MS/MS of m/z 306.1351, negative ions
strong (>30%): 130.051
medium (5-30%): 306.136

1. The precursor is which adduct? [M-H]-
2. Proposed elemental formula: C16H21NO5
3. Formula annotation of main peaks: 130.051 C5H8NO3-
4. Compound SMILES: c1ccc(OC(C)C)c(CC(=O)N2CCOC(C(=O)O)C2)c1
5. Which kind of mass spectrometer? Bruker timsTOF Pro 2
6. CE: 20 eV
7. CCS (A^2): 172.0
